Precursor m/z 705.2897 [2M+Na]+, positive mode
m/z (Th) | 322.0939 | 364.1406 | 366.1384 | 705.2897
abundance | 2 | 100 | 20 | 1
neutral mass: 341.1506
formula: C16H24ClN3O3
precursor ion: C32H48Cl2N6NaO6+
instrument: Bruker timsTOF Pro 2
collision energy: stepped 20/40/60 eV
ccs: 243.4
